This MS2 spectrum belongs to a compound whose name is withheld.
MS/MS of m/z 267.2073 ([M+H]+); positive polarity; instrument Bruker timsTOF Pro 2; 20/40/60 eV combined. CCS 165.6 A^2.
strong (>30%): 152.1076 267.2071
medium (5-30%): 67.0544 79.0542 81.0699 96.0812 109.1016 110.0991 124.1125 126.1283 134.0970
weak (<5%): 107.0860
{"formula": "C15H26N2O2", "name": "N-[2-(oxolan-2-yl)ethyl]-octahydro-1H-cyclopenta[b]pyridine-1-carboxamide", "smiles": "O=C(NCCC1CCCO1)N1CCCC2CCCC21"}
